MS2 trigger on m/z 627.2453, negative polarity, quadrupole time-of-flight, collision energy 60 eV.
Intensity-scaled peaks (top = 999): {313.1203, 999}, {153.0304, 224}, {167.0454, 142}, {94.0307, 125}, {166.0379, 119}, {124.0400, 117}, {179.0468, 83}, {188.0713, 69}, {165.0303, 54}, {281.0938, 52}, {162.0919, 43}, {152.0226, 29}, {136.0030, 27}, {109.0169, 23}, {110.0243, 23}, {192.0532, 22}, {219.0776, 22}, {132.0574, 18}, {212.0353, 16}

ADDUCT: [2M-H]-
FORMULA: C17H18N2O4
PRECURSOR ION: C34H35N4O8-
SMILES: c1(=O)cc(OC)c(C(=O)N2CCCC2c2ccc(O)cc2)c[nH]1
